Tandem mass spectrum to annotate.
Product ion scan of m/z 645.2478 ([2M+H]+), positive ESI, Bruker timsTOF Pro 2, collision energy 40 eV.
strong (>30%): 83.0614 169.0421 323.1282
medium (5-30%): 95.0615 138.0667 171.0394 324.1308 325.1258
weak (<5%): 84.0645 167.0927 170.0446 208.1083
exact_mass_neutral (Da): 322.1197. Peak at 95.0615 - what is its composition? C5H7N2+. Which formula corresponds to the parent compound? C15H19ClN4O2. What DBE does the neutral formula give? 8. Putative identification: 1-[(4-chloro-2-ethoxyphenyl)methyl]-3-[(1-methyl-1H-pyrazol-4-yl)methyl]urea. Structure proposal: CCOc1cc(Cl)ccc1CNC(=O)NCc1cnn(C)c1.
